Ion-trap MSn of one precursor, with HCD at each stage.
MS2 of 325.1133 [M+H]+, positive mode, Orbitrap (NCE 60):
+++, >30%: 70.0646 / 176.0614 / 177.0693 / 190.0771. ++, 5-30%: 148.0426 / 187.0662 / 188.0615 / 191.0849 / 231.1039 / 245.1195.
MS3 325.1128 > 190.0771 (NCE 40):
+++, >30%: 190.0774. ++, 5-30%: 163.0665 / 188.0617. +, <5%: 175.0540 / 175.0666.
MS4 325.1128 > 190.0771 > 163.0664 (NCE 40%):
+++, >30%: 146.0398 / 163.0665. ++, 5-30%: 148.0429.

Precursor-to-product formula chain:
C14H18FN4O2S+ -(C4H9NO2S)-> C10H9FN3+ -(CHN)-> C9H8FN2+
Q: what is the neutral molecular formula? C14H17FN4O2S. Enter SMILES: c12cc(F)ccc1ncnc2N1CCC(N(C)S(C)(=O)=O)C1.
